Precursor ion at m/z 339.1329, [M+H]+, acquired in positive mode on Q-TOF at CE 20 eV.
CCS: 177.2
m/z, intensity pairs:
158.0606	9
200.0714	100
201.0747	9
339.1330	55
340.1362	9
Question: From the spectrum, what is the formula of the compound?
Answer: C17H17F3N2O2
Question: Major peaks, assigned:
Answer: 200.0714 C12H10NO2+
Question: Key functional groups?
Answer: amide, benzene ring, trifluoromethyl
Question: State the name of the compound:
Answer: 3-(5-phenyl-1,3-oxazol-2-yl)-N-(prop-2-en-1-yl)-N-(2,2,2-trifluoroethyl)propanamide
Question: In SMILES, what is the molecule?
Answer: C=CCN(CC(F)(F)F)C(=O)CCc1ncc(-c2ccccc2)o1
